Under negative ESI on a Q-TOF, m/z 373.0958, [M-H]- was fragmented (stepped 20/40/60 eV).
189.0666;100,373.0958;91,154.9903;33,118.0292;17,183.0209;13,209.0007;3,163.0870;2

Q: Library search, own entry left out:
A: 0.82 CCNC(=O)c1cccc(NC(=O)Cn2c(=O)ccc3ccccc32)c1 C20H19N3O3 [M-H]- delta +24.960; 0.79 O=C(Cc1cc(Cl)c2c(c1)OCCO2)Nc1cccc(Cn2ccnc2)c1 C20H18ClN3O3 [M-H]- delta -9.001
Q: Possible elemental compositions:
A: C19H19ClN2O4 (-0.7 ppm), C13H11F5N8 (+1.1 ppm), C15H29Cl2O2PS (+7.4 ppm); 142 CHNOPSFCl formulas within 10 ppm
Q: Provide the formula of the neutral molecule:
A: C19H19ClN2O4
Q: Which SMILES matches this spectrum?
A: CCNC(=O)c1cccc(NC(=O)Cc2cc(Cl)c3c(c2)OCCO3)c1
